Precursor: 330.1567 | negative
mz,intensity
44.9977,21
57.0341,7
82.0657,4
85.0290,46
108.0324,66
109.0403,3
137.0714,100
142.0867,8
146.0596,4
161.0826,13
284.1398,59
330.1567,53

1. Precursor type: [M-H]-
2. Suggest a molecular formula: C16H21N5O3
3. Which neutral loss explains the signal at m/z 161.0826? C8H11NO3
4. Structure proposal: Cc1nn(C)c2ncc(NC(=O)N3CCOC4(CCOC4)C3)cc12
5. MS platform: Orbitrap ID-X
6. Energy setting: NCE 20/30/60 merged
